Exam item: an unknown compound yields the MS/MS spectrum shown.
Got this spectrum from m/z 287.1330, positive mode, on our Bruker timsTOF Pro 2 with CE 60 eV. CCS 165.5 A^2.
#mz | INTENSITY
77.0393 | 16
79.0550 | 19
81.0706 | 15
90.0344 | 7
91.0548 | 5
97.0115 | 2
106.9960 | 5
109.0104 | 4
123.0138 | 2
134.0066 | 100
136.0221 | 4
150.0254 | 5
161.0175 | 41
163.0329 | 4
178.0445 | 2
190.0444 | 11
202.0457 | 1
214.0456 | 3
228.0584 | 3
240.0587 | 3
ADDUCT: [M+H]+
FORMULA: C15H18N4S
SMILES: NC1CCC2CN(c3cncc(-c4cccs4)n3)CC12
NAME: 2-[6-(thiophen-2-yl)pyrazin-2-yl]-octahydrocyclopenta[c]pyrrol-4-amine
